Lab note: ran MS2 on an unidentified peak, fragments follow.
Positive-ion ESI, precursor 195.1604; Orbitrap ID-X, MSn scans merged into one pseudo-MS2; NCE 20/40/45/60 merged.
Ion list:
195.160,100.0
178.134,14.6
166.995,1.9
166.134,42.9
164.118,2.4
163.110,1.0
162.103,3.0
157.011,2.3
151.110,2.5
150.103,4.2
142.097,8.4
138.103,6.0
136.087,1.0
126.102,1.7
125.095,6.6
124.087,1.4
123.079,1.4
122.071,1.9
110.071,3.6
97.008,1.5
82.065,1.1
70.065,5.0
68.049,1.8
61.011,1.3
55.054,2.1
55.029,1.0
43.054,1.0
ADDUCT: [M+H]+
FORMULA: C10H18N4
SMILES: C1Cc2nnc(C(C)C)n2CC1CN
